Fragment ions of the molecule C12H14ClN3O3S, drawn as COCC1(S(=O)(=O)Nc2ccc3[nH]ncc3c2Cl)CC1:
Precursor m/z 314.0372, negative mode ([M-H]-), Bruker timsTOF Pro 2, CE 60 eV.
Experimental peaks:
63.9634 <2> 89.0263 <5> 102.0229 <13> 128.0260 <2> 129.0326 <100> 137.9981 <5> 139.0058 <4> 165.0094 <11> 166.0169 <16> 178.0175 <2>.
